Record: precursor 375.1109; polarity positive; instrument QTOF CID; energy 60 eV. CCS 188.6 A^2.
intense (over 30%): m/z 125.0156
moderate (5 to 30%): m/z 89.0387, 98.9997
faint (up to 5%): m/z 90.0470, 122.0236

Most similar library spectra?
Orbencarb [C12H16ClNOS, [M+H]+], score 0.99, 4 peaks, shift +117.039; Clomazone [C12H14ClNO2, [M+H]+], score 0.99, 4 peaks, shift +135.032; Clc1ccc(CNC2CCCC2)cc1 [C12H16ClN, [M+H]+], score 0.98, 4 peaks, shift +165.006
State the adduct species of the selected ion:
[M+H]+
Candidate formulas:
C19H19ClN2O4 (+0.8 ppm), C15H12F2N8O2 (-4.0 ppm), C25H14N2O2 (-5.1 ppm), C20H22O3S2 (+6.9 ppm); 142 CHNOPSFCl formulas within 10 ppm
Elemental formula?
C19H19ClN2O4
The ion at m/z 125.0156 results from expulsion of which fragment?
C12H14N2O4
What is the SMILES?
O=C(NC1(C(=O)O)CCCC1)c1ccc(=O)n(Cc2ccccc2Cl)c1
